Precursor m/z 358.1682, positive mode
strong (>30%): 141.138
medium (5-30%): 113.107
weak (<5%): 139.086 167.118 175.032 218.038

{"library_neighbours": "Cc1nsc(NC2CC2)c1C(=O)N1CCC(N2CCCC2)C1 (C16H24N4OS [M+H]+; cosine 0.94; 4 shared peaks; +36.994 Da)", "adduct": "[M+H]+", "candidate_formulas": "C20H24ClN3O (+0.4 ppm), C15H29F2NO2S2 (+0.4 ppm), C9H22F2N9O2P (+2.0 ppm), C16H25FN3O3P (-2.3 ppm), C18H23N5OS (-3.9 ppm); 27 CHNOPSFCl formulas within 5 ppm", "formula": "C18H23N5OS", "fragments": "218.038 C10H8N3OS+; 141.138 C8H17N2+; 113.107 C6H13N2+", "smiles": "O=C(NCc1nnc(-c2ccccc2)s1)N1CCC(N2CCCC2)C1", "instrument": "Orbitrap ID-X", "collision_energy": "NCE 30"}
